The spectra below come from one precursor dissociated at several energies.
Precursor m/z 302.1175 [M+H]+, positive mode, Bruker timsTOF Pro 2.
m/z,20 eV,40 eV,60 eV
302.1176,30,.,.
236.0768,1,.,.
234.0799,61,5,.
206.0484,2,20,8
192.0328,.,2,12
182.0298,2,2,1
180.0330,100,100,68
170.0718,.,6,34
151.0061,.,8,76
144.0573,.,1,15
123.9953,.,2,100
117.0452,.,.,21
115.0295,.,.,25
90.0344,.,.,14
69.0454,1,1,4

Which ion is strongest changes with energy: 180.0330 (C8H7ClN3+) at the low end, 123.9953 (C6H3ClN+) at the high end.
- Note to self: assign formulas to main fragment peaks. 234.0799 C12H13ClN3+, 206.0484 C10H9ClN3+, 192.0328 C9H7ClN3+, 180.0330 C8H7ClN3+, 170.0718 C10H8N3+, 151.0061 C7H4ClN2+, 123.9953 C6H3ClN+, 117.0452 C7H5N2+
- Suggest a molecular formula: C15H16ClN5
- Propose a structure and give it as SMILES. Cc1nc(N2CCC(n3ccnc3)CC2)c(Cl)cc1C#N
- Can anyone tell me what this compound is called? 5-chloro-6-[4-(1H-imidazol-1-yl)piperidin-1-yl]-2-methylpyridine-3-carbonitrile
